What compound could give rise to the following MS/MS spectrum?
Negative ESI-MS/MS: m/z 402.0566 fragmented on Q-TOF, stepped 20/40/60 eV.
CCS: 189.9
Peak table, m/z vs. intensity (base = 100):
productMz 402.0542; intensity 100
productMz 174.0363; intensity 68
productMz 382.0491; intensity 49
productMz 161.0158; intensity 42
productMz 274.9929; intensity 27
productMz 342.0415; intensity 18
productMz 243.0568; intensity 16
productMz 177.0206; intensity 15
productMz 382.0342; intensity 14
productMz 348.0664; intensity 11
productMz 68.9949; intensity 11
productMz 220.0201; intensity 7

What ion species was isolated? [M-H]-
Based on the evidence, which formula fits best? C16H16F3N3O2S2
Structure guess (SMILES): O=C(CNC(=O)c1c(-n2cccc2)sc2c1CCSC2)NCC(F)(F)F
